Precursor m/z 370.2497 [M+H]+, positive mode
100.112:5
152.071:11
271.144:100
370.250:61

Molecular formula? C22H31N3O2. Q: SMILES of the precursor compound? Cc1nc(C(C)C)oc1C(=O)NCC(c1ccccc1)N1CCC(C)CC1. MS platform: Bruker timsTOF Pro 2. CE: 20 eV. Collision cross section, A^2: 199.8.
